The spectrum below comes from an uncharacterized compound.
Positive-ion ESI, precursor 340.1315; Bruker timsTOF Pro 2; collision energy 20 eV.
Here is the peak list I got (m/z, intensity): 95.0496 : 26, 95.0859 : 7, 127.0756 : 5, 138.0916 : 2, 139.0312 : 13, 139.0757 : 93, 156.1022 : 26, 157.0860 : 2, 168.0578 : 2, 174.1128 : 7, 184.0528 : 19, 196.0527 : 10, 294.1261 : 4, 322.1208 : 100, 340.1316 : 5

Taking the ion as [M+H]+, the neutral mass is 340.1315 - 1.0073 = 339.1242 Da.
Mass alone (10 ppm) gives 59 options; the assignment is C17H22ClNO4, error +1.4 ppm, RDBE 7.
The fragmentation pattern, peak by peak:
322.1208 C17H21ClNO3+, loss of water (H2O)
196.0527 C10H11ClNO+, loss of C7H12O3
184.0528 C9H11ClNO+, loss of C8H12O3
174.1128 C8H16NO3+, loss of C9H7ClO
156.1022 C8H14NO2+, loss of C9H9ClO2
139.0757 C8H11O2+, loss of C9H12ClNO2
139.0312 C8H8Cl+, loss of C9H15NO4
95.0859 C7H11+, loss of C10H12ClNO4
95.0496 C6H7O+, loss of C11H16ClNO3
Substructures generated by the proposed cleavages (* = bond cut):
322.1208 *C(=O)C(CNC(=O)Cc1cccc(C)c1Cl)C1CCOCC1
196.0527 *CNC(=O)Cc1cccc(C)c1Cl
184.0528 *NC(=O)Cc1cccc(C)c1Cl
174.1128 *NCC(C(=O)O)C1CCOCC1
These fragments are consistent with 3-[2-(2-chloro-3-methylphenyl)acetamido]-2-(oxan-4-yl)propanoic acid, C17H22ClNO4 (Cc1cccc(CC(=O)NCC(C(=O)O)C2CCOCC2)c1Cl).
